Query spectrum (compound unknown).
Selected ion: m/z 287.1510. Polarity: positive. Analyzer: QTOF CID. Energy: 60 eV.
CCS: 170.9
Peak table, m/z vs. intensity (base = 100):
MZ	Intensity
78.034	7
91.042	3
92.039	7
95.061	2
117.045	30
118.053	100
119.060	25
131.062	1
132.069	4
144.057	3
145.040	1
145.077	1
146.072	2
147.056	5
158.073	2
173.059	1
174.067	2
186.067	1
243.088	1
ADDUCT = [M+H]+
FORMULA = C15H18N4O2
SMILES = CCCC1C(=O)NCCN1C(=O)c1ccc2nccn2c1
NAME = 4-{imidazo[1,2-a]pyridine-6-carbonyl}-3-propylpiperazin-2-one
